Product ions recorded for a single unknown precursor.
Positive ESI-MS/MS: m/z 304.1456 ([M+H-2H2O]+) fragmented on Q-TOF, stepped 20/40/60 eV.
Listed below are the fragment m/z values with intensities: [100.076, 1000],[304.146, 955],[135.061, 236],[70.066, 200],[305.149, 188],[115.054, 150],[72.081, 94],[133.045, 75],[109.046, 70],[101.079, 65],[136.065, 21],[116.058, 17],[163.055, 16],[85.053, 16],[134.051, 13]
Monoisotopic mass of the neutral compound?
339.1583
Elemental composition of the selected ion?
C19H18N3O+
Assign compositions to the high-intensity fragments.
100.076 C5H10NO+, 72.081 C4H10N+, 70.066 C4H8N+
How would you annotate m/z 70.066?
C4H8N+
m/z 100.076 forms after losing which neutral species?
C14H8N2
Identify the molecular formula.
C19H21N3O3
RDBE:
11
Present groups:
amide; benzene ring; pyridine; piperidine
Inferred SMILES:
CC(=O)N1CCC(C(=O)Nc2cnccc2Oc2ccccc2)CC1
